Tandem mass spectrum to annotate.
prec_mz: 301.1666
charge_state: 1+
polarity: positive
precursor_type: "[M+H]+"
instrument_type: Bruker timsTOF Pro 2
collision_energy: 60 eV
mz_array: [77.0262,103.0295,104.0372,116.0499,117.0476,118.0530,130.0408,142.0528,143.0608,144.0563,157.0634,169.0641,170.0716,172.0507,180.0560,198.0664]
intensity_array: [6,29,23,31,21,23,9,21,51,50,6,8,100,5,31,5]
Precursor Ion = C16H21N4O2+
Fragments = 170.0716 C10H8N3+, 144.0563 C8H6N3+, 143.0608 C9H7N2+
Formula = C16H20N4O2
Rdbe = 9
Smiles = O=C(C1CC(OC)CN1c1ccc(C#N)nc1)N1CCCC1
Name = 5-[(2S,4S)-4-methoxy-2-(pyrrolidine-1-carbonyl)pyrrolidin-1-yl]pyridine-2-carbonitrile
